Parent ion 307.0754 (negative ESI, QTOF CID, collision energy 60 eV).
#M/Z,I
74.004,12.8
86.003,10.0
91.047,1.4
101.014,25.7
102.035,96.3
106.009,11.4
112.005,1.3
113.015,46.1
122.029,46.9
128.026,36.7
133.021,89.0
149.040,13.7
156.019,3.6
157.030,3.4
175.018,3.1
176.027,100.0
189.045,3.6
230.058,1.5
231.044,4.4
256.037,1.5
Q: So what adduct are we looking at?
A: [M-H]-
Q: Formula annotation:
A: C15H9FN6O
Q: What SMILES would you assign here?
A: N#Cc1ccc(C(=O)Nc2cc(-n3cnnn3)ccc2F)cc1
